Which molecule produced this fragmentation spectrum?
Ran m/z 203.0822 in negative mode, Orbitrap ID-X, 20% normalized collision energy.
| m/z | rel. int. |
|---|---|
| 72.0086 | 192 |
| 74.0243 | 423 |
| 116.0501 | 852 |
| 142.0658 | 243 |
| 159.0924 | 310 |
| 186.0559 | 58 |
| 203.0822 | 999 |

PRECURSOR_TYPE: [M-H]-
Which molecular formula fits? C11H12N2O2
What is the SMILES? NC(Cc1c[nH]c2ccccc12)C(=O)O
State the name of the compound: tryptophan
